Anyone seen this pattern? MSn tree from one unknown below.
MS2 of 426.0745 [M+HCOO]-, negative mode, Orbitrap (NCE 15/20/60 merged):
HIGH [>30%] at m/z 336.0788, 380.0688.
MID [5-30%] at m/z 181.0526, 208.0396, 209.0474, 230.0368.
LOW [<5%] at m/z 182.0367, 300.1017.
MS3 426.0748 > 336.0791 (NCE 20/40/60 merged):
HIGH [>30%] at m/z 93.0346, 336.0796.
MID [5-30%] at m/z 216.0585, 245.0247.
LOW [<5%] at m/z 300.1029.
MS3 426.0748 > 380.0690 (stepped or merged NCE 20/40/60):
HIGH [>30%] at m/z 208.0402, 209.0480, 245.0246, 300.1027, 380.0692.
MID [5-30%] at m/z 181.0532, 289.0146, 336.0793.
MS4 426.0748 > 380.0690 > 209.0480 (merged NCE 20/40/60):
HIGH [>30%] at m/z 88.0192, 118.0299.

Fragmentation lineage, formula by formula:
C22H17ClNO6- -(C2H2O4)-> C20H15ClNO2-
C22H17ClNO6- -(CH2O2)-> C21H15ClNO4- -(C8H8ClO2)-> C13H7NO2-
Formula	C21H16ClNO4
Smiles	c1(OCc2ccccc2)ccc(C(=O)Nc2ccc(Cl)c(C(=O)O)c2)cc1
